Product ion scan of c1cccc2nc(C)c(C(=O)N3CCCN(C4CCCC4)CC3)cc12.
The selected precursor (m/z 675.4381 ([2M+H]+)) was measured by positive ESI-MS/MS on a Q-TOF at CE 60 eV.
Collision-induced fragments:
big peaks | 170.060 [C11H8NO+], 338.226 [C21H28N3O+]
mid-size peaks | 98.085 [C5H10N2+], 172.074 [C11H10NO+], 281.166 [C18H21N2O+]
CCS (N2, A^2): 263.2
